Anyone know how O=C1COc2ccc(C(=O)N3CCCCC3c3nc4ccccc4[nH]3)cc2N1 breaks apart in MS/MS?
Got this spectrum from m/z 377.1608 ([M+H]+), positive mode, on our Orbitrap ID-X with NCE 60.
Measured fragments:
INTENSE (over 30%) at m/z 176.0340 [C9H6NO3+].
MODERATE (5 to 30%) at m/z 84.0804 [C5H10N+] / 148.0389 [C8H6NO2+].
FAINT (up to 5%) at m/z 119.0601 [C7H7N2+] / 166.0495 / 185.1068 [C12H13N2+].
